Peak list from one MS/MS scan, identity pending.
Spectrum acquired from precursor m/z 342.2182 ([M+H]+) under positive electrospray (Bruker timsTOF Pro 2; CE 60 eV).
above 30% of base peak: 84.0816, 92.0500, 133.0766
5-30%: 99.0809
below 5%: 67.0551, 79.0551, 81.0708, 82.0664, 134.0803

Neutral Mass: 341.2103
Precursor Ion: C20H28N3O2+
Fragments: 133.0766 C8H9N2+; 92.0500 C6H6N+; 84.0816 C5H10N+
Diagnostic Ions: 84.0816 = tetrahydropyridinium (piperidine type)
Formula: C20H27N3O2
Rdbe: 9
Groups: amide, benzene ring, piperidine, imidazole
Smiles: Cc1nc2ccccc2n1C1CCN(C(=O)C2CCCOC2C)CC1
